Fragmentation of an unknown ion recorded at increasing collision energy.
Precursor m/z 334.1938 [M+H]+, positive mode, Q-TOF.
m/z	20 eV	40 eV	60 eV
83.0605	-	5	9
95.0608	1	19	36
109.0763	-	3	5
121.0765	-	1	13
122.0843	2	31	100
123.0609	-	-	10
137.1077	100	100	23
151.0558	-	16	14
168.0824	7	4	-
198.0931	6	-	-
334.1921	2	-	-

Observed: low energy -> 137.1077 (C8H13N2+) base peak; high energy -> 122.0843 (C7H10N2+) base peak.
Peak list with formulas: 151.0558 C9H8FO+, 137.1077 C8H13N2+, 123.0609 C8H8F+, 122.0843 C7H10N2+, 121.0765 C7H9N2+, 95.0608 C5H7N2+. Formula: C18H24FN3O2. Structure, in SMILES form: O1COc2c(CCNCc3c[nH]nc3C(C)(C)C)cc(F)cc2C1. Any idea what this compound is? [(3-tert-butyl-1H-pyrazol-4-yl)methyl][2-(6-fluoro-2,4-dihydro-1,3-benzodioxin-8-yl)ethyl]amine.
